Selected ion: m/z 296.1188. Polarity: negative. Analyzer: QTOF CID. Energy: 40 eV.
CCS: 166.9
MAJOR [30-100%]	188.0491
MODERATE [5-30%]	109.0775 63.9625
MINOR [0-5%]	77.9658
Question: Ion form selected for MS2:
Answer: [M-H]-
Question: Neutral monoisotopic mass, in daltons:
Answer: 297.1259
Question: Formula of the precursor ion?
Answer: C12H18N5O2S-
Question: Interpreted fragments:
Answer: 188.0491 C6H10N3O2S-, 109.0775 C6H9N2-, 63.9625 O2S-
Question: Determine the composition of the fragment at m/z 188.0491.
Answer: C6H10N3O2S-
Question: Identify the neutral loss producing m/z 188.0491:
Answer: C6H8N2
Question: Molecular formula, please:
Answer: C12H19N5O2S
Question: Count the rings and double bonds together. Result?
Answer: 6
Question: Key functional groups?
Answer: sulfonamide, pyrazole
Question: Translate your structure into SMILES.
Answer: Cc1nn(C)c(C)c1S(=O)(=O)NC(C)c1cnn(C)c1
